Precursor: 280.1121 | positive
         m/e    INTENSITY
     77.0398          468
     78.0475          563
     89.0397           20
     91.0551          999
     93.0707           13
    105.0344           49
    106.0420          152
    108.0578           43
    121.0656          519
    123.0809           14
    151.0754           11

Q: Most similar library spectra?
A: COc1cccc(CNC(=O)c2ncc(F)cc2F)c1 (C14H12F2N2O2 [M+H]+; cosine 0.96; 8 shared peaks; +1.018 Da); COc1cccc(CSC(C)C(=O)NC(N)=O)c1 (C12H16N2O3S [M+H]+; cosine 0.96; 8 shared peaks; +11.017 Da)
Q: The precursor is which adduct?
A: [M+H]+
Q: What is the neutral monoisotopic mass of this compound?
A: 279.1041
Q: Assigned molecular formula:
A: C13H17N3O2S
Q: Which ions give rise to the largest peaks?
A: 121.0656 C8H9O+; 105.0344 C7H5O+; 91.0551 C7H7+; 78.0475 C6H6+; 77.0398 C6H5+
Q: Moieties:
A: methoxy, benzene ring
Q: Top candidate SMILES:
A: CCc1nnc(NCc2cc(OC)ccc2OC)s1
Q: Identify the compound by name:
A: N-[(2,5-dimethoxyphenyl)methyl]-5-ethyl-1,3,4-thiadiazol-2-amine
Q: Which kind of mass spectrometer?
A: Bruker timsTOF Pro 2
Q: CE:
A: 60 eV
Q: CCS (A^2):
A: 163.2
